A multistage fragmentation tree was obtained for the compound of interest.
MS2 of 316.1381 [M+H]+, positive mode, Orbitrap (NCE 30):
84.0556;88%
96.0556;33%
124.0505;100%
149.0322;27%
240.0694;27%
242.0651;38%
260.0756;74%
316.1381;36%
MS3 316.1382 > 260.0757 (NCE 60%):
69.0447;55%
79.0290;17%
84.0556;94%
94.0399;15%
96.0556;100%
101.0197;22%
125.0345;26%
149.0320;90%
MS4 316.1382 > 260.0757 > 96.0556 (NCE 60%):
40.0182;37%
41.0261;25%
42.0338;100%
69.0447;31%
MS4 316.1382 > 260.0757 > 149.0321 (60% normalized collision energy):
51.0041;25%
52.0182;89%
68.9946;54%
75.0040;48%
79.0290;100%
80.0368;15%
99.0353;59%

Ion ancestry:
C13H17F3N5O+ -(C4H8)-> C9H9F3N5O+ -(C5H3F3N2O)-> C4H6N3+
C13H17F3N5O+ -(C4H8)-> C9H9F3N5O+ -(C4H5N3O)-> C5H4F3N2+
FORMULA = C13H16F3N5O
SMILES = FC(F)(F)c1ccn(CC(=O)Nc2ccnn2CCCC)n1
